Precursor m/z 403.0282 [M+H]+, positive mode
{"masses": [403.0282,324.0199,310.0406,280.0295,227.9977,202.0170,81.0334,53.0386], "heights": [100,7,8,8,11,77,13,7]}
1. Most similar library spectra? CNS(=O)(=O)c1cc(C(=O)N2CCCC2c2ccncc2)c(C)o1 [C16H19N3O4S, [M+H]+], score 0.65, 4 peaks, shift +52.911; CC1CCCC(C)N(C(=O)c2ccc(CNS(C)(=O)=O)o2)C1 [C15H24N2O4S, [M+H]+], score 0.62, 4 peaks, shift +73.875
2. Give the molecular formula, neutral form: C16H16Cl2N2O4S
3. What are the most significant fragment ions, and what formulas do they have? 227.9977 C10H8Cl2NO+, 202.0170 C7H8NO4S+, 81.0334 C5H5O+
4. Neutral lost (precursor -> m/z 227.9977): C6H9NO3S
5. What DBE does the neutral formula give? 9
6. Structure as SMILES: CNS(=O)(=O)c1cc(C(=O)N2CCc3c(Cl)cc(Cl)cc3C2)c(C)o1
7. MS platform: Orbitrap ID-X
8. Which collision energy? NCE 20
